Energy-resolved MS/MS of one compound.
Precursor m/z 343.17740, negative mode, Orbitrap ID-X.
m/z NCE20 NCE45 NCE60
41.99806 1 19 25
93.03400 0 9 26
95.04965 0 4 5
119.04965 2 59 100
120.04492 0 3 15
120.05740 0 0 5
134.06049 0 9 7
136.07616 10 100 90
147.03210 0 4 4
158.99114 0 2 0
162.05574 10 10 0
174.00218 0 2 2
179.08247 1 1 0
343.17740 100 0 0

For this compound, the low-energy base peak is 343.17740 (C18H23N4O3-) and the high-energy base peak is 119.04965 (C8H7O-).
{"adduct": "[M-H]-", "fragments": "136.07616 C8H10NO-, 120.04492 C7H6NO-, 119.04965 C8H7O-, 93.03400 C6H5O-, 41.99806 CNO-", "formula": "C18H24N4O3", "smiles": "Cc1c(C2OCCC2NC(=O)NC(C)c2cccc(O)c2)cnn1C"}
